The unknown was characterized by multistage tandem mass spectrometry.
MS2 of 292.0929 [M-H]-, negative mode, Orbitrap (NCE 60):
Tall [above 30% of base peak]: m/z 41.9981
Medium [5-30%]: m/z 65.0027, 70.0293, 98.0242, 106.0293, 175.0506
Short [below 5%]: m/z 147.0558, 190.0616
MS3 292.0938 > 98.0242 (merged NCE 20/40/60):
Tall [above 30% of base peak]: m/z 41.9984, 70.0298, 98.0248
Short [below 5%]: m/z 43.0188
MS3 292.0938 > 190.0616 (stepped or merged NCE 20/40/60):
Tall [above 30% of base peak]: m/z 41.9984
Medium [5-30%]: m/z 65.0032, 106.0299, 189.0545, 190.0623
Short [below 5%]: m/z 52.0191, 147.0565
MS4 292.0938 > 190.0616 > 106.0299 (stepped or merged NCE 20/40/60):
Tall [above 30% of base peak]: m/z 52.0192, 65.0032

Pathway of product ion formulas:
C13H14N3O5- -(C9H10N2O3)-> C4H4NO2-
C13H14N3O5- -(C4H6O3)-> C9H8N3O2-
Molecular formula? C13H15N3O5. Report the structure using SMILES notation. Cc1cc(C(=O)NCC(C)(O)C(=O)O)c2c(C)noc2n1.
